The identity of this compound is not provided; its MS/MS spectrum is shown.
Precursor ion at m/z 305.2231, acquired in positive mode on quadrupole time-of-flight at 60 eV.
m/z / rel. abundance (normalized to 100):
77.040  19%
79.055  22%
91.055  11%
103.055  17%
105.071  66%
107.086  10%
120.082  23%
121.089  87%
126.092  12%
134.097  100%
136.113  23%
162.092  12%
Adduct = [M+H]+
Fragments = 136.113 C9H14N+; 134.097 C9H12N+; 121.089 C8H11N+; 120.082 C8H10N+; 105.071 C8H9+; 103.055 C8H7+; 79.055 C6H7+; 77.040 C6H5+
Formula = C18H28N2O2
Smiles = Cc1cc(C)cc(N(C)C(=O)CCCCN2CCOCC2)c1
Name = N-(3,5-dimethylphenyl)-N-methyl-5-(morpholin-4-yl)pentanamide
